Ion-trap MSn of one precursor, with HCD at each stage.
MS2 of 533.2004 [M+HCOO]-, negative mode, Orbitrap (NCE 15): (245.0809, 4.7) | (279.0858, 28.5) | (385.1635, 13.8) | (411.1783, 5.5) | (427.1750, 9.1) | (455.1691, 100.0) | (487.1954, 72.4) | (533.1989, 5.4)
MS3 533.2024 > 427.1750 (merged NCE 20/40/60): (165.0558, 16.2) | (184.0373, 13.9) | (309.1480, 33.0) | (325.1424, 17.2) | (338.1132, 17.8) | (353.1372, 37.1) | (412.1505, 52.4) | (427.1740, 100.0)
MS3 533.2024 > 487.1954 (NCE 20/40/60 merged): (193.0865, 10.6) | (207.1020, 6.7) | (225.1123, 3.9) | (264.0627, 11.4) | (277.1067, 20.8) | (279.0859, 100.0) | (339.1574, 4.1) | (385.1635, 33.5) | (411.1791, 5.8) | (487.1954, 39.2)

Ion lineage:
C27H33O11- -(C3H6O4)-> C24H27O7-
C27H33O11- -(CH2O2)-> C26H31O9-
Formula: C26H32O9
Class: Steroid lactones
Name: Terretonin
Smiles: C1(=O)C(O)=C2C(C)(C)C(=O)CCC2(C)C2(O)CC(=C)C3(C)C(=O)C(C)(C(=O)OC)OC(=O)C3C12C
